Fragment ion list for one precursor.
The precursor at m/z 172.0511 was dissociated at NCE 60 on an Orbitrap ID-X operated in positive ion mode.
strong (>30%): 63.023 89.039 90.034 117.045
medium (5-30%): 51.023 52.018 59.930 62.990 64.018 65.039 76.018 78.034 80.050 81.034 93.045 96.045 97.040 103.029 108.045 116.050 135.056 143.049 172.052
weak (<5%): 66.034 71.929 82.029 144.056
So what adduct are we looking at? [M+H-H2O]+. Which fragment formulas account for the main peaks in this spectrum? 143.049 C8H5N3+; 108.045 C6H6NO+; 96.045 C5H6NO+; 90.034 C6H4N+; 80.050 C5H6N+; 78.034 C5H4N+; 76.018 C5H2N+; 63.023 C5H3+. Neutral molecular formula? C9H7N3O2. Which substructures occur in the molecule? carboxylic acid, pyridine, pyrazole. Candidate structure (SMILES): O=C(O)c1cccnc1-n1cccn1.
